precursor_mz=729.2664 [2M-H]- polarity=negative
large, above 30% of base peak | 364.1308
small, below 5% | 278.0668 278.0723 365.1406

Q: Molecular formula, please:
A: C20H19N3O4
Q: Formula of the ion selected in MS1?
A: C40H37N6O8-
Q: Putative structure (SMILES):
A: O=C(Nc1ccc(OCC(=O)N(C)C)cc1)c1cc2ccccc2c(=O)[nH]1
Q: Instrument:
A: Bruker timsTOF Pro 2
Q: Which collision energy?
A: 20 eV
Q: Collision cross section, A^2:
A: 275.9
